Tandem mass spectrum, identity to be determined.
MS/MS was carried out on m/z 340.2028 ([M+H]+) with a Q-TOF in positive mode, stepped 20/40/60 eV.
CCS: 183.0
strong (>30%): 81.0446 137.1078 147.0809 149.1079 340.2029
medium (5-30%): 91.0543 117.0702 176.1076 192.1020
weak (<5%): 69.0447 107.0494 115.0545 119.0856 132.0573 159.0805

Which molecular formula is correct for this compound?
C20H25N3O2
Connectivity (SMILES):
COc1cccc2c1C(C(=O)NCc1cnn(CC3CCC3)c1)CC2
